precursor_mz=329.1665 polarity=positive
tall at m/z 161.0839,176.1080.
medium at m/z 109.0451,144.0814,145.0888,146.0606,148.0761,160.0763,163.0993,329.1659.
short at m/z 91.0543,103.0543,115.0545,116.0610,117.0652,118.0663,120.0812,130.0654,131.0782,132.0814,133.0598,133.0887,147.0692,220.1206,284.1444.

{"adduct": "[M+H]+", "neutral_mass": "328.1587", "formula": "C19H21FN2O2", "fragments": "163.0993 C10H13NO+, 161.0839 C10H11NO+, 148.0761 C9H10NO+, 145.0888 C10H11N+, 120.0812 C8H10N+, 109.0451 C7H6F+", "smiles": "COc1ccc2c(c1NCC(=O)NCc1ccc(F)cc1)CCC2", "name": "N-[(4-fluorophenyl)methyl]-2-[(5-methoxy-2,3-dihydro-1H-inden-4-yl)amino]acetamide", "instrument": "Bruker timsTOF Pro 2", "collision_energy": "20/40/60 eV combined", "ccs": "182.9"}
